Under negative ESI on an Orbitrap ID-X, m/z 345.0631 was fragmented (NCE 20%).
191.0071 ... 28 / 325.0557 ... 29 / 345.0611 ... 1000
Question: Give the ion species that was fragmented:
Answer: [M-H]-
Question: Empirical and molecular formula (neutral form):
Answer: C16H12F2N4OS
Question: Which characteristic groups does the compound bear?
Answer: amide; benzene ring; thiazole; pyrimidine; aryl fluoride
Question: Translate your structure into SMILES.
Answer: Cc1ncnc(C(=O)Nc2nc(-c3ccc(F)cc3F)cs2)c1C
Question: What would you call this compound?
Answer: N-[4-(2,4-Difluorophenyl)-1,3-thiazol-2-yl]-5,6-dimethylpyrimidine-4-carboxamide
